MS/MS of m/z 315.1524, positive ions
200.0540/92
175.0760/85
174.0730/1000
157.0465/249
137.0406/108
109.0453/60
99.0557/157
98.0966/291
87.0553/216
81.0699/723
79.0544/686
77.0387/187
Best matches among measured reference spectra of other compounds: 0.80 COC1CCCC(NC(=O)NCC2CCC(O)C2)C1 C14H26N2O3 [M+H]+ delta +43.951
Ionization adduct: [M+H]+
What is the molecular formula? C15H20F2N2O3
Exercise: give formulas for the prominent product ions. 174.0730 C8H10F2NO+; 81.0699 C6H9+; 79.0544 C6H7+
Can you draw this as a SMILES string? O=C(NCCOc1ccc(F)cc1F)NCCC1(O)CCC1
Which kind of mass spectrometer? Bruker timsTOF Pro 2
CE: 40 eV
CCS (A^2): 170.8
